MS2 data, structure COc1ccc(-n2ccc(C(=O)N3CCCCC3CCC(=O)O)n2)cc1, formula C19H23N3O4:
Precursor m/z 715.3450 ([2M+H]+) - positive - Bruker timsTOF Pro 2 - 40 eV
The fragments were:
strong (>30%): 201.067 358.176
medium (5-30%): 340.167
weak (<5%): 140.108
CCS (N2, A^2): 272.5
